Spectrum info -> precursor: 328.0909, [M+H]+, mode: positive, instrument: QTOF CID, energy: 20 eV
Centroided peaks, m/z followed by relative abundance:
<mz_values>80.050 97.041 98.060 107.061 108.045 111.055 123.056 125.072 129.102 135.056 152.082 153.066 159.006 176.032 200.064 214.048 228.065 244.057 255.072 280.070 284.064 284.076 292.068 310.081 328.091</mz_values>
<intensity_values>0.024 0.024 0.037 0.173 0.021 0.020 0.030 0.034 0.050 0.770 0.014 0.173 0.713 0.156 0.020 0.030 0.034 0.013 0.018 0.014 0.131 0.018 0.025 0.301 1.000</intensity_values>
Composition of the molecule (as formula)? C14H12F3N3O3. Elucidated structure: O=C(NC1COCC1Oc1cn[nH]c1)c1cc(F)c(F)c(F)c1.
